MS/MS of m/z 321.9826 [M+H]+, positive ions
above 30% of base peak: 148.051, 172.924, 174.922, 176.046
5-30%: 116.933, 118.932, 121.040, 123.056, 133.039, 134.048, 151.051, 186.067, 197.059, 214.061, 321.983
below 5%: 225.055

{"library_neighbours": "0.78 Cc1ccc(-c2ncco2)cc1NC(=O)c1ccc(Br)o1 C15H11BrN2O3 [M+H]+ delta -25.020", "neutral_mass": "320.9749", "formula": "C12H8BrN3O3", "fragments": "176.046 C8H6N3O2+, 172.924 C5H2BrO2+, 148.051 C7H6N3O+", "smiles": "Brc1ccc(C(=O)Nc2ccc3[nH]c(=O)[nH]c3c2)o1", "instrument": "Bruker timsTOF Pro 2", "collision_energy": "40 eV", "ccs": "173.8"}
